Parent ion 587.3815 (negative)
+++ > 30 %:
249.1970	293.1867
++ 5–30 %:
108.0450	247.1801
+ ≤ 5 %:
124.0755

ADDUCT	[2M-H]-
FORMULA	C16H26N2O3
FRAGMENTS	293.1867 C16H25N2O3-; 249.1970 C15H25N2O-; 247.1801 C15H23N2O-
SMILES	NCC1CCC(CNC(=O)C2(C(=O)O)CC=CCC2)CC1
INSTRUMENT	Bruker timsTOF Pro 2
COLLISION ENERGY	stepped 20/40/60 eV
CCS	253.8
